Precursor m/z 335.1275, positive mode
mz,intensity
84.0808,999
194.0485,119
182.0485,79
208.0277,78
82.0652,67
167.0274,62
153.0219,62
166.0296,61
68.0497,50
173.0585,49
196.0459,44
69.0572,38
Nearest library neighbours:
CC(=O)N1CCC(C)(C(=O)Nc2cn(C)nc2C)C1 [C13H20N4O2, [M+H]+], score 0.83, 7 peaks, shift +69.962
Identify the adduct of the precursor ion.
[M+H]+
Which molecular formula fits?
C16H19ClN4O2
Annotated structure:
CC(=O)N1CCC(C)(C(=O)Nc2nc3cccc(Cl)c3n2C)C1
Which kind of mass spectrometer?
Bruker timsTOF Pro 2
CE:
60 eV
Collision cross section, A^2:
173.5
